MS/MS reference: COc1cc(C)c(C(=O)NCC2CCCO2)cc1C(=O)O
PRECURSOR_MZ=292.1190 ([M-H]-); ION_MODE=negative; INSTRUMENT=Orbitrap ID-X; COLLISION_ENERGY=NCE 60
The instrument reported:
Ion m/z = 41.9981, 218.1182, 134.0606, 106.0419, 91.0549, 119.0498, 121.0654
Rel. Int. = 1.00, 0.64, 0.53, 0.35, 0.35, 0.25, 0.22
